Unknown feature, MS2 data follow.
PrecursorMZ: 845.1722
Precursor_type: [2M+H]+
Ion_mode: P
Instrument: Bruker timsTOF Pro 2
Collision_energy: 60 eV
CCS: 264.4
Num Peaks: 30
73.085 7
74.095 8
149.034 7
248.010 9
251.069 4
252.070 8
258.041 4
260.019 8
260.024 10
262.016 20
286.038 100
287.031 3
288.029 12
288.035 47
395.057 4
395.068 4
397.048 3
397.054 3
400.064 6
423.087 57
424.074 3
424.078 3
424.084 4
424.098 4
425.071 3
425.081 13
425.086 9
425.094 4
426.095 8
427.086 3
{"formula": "C18H19ClN4O4S", "rdbe": "11", "groups": "amide, sulfonamide, benzene ring, imidazole, aryl chloride", "smiles": "CCN(CC)S(=O)(=O)c1cc(C(=O)Nc2ccc3[nH]c(=O)[nH]c3c2)ccc1Cl"}
